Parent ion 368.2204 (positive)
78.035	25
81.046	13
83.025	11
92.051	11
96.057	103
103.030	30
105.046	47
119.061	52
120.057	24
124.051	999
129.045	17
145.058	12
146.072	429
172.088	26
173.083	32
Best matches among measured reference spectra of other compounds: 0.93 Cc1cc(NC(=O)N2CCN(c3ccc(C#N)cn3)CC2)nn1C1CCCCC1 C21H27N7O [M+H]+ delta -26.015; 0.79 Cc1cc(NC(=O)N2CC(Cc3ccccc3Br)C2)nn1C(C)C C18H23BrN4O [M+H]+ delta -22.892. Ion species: [M+H]+. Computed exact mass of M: 367.2121. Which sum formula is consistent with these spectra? C19H25N7O. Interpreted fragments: 146.072 C8H8N3+, 124.051 C5H6N3O+, 119.061 C7H7N2+, 105.046 C6H5N2+, 96.057 C4H6N3+. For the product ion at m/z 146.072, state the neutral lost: C11H18N4O. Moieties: nitrile, urea, pyridine, piperazine, pyrazole. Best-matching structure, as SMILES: Cc1cc(NC(=O)N2CCN(c3ncccc3C#N)CC2)nn1C(C)CC. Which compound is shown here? N-[1-(butan-2-yl)-5-methyl-1H-pyrazol-3-yl]-4-(3-cyanopyridin-2-yl)piperazine-1-carboxamide. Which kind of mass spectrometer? Bruker timsTOF Pro 2. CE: 60 eV. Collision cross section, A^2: 194.7.
